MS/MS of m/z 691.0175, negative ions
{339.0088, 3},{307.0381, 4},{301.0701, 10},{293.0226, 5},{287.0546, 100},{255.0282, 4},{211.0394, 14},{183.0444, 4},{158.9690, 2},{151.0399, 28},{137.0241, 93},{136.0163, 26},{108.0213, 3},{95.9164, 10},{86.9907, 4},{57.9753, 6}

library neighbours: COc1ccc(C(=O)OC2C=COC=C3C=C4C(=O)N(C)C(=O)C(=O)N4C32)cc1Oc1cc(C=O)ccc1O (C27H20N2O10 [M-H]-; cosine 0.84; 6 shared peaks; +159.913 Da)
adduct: [M-H]-
formula: C28H24N2O11S4
fragments: 151.0399 C8H7O3-; 137.0241 C7H5O3-; 136.0163 C7H4O3-
class: Benzenoids > Benzene and substituted derivatives > Diphenylethers
smiles: O=Cc1ccc(O)c(Oc2cc(C(=O)OC3C=COC=C4C3N3C(=O)C5(OC)SSSSC3(C(=O)N5C)C4O)ccc2OC)c1
instrument: Orbitrap ID-X
collision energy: stepped or merged NCE 15/20/30/60
